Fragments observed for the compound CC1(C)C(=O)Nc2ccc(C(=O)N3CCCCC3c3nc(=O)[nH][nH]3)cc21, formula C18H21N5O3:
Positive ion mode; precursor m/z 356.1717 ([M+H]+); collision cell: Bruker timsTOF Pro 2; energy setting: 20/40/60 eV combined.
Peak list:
188.0717 999 C11H10NO2+
160.0765 182 C10H10NO+
117.0580 69 C8H7N+
356.1724 54 C18H22N5O3+
173.0481 51
145.0530 48
132.0815 35 C9H10N+
